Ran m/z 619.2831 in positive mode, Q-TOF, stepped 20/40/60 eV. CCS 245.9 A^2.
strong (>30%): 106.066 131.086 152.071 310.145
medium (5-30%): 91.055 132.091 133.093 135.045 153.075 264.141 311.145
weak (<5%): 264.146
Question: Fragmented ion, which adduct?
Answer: [2M+H]+
Question: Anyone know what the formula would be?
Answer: C19H19NO3
Question: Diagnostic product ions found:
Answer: 91.055 = benzyl/tropylium
Question: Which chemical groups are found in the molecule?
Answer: carboxylic acid, amide, benzene ring
Question: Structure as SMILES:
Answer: c1cccc(C(NC(=O)C2CCc3ccccc3C2)C(=O)O)c1
Question: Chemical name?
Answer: 2-phenyl-2-[(1,2,3,4-tetrahydronaphthalen-2-yl)formamido]acetic acid
